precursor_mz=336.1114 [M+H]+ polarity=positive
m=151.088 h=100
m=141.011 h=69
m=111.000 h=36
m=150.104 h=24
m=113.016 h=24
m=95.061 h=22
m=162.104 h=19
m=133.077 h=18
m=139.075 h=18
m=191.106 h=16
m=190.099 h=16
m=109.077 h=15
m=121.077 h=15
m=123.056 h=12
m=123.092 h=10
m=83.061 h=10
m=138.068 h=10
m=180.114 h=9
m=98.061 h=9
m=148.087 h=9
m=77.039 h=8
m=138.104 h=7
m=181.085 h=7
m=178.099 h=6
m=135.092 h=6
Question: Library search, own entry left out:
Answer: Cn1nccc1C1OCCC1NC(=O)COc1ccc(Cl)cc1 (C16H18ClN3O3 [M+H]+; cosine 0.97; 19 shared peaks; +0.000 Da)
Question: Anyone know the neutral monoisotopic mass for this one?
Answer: 335.1037
Question: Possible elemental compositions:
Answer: C10H21F3N3O2PS (-0.9 ppm), C16H18ClN3O3 (+1.4 ppm), C12H22ClF3NO2P (+3.7 ppm), C12H11F2N9O (-4.0 ppm), C13H22ClN3O3S (-8.7 ppm); 72 CHNOPSFCl formulas within 10 ppm
Question: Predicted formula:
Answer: C16H18ClN3O3
Question: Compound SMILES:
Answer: Cn1nccc1C1OCCC1NC(=O)COc1cccc(Cl)c1
Question: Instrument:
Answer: Bruker timsTOF Pro 2
Question: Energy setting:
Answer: 40 eV
Question: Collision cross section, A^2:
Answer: 176.0
